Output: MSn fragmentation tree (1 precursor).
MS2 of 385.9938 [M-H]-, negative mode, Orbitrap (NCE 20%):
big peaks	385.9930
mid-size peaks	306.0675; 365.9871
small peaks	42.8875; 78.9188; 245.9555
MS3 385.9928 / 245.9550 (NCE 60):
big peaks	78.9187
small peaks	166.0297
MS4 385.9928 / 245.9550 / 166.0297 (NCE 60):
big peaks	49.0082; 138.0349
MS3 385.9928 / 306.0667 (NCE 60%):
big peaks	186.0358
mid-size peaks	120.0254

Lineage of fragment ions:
C17H10BrFN3O2-, minus C6H5FN2O gives C11H5BrNO-, minus BrH gives C11H4NO-
C17H10BrFN3O2-, minus BrH gives C17H9FN3O2-
Based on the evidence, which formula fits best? C17H11BrFN3O2. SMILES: c1(C(=O)c2c[nH]c(C(=O)Nc3cccnc3)c2)c(F)cccc1Br. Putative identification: ERK5-IN-2.
